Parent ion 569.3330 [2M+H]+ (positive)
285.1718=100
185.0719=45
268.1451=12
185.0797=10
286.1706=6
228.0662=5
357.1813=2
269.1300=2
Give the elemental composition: C16H20N4O
What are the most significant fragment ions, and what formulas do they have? 285.1718 C16H21N4O+, 268.1451 C16H18N3O+, 185.0719 C11H9N2O+
Resolved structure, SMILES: Cc1ccccc1-n1cc(C(=O)N2CCC(N)CC2)cn1
Name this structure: 1-[1-(2-methylphenyl)-1H-pyrazole-4-carbonyl]piperidin-4-amine
MS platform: Bruker timsTOF Pro 2
CE: 40 eV
CCS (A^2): 241.4
